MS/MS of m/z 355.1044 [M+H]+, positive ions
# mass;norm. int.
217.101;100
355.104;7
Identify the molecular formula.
C12H17F3N4O3S
Assign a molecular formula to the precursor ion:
C12H18F3N4O3S+
Which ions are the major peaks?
217.101 C9H17N2O2S+
What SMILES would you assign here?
O=S(=O)(C1CC1)N1CCCN(Cc2nnc(C(F)(F)F)o2)CC1
Instrument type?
Orbitrap ID-X
Which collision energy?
NCE 15%
